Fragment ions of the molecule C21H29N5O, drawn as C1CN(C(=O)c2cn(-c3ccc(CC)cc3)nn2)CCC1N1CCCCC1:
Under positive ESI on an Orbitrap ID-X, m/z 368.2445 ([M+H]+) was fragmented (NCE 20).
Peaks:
**s above 30% of base peak** 368.2441 167.1543
**m 5-30%** 174.0914 169.1699 172.0759
**w below 5%** 172.1122 219.1494 174.1277 113.0709 85.0759
